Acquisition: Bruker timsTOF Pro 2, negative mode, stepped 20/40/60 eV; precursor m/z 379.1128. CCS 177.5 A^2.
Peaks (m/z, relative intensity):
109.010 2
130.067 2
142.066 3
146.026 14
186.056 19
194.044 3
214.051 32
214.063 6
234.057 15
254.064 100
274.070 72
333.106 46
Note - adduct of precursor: [M+HCOO]-. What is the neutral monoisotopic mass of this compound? 334.1140. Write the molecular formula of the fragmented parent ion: C15H18F3N2O6-. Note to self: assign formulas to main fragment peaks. 333.106 C14H16F3N2O4-, 274.070 C12H11F3NO3-, 254.064 C12H10F2NO3-. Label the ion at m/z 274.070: C12H11F3NO3-. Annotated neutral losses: CH2O2 (formic acid from the adduct) to 333.106. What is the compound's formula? C14H17F3N2O4. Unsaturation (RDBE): 6. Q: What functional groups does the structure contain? amide, alcohol, piperidine, furan, trifluoromethyl. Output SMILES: Cc1cc(C(=O)N2CCCC(O)(CC(N)=O)C2)c(C(F)(F)F)o1.
